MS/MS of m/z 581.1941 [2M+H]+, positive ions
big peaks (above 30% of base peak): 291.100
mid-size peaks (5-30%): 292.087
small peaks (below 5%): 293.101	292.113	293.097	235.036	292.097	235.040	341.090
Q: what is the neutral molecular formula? C11H18N2O5S
Which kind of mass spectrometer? Bruker timsTOF Pro 2
Which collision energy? 20 eV
Collision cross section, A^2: 225.9
